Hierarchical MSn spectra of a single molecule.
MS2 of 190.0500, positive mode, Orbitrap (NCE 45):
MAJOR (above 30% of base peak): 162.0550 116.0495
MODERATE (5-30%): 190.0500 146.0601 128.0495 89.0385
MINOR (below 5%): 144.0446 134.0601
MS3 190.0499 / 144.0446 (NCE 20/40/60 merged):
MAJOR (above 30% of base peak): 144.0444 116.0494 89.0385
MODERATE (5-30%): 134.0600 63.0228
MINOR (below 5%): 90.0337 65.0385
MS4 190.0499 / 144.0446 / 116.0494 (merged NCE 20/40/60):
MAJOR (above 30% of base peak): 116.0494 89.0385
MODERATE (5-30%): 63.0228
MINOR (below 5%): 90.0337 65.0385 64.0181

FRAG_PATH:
C10H8NO3+, minus CH2O2 gives C9H6NO+, minus CO gives C8H6N+
So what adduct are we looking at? [M+H]+. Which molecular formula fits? C10H7NO3. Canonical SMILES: Oc1c(C(=O)O)ncc2ccccc12. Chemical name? 4-hydroxyisoquinoline-3-carboxylic acid.
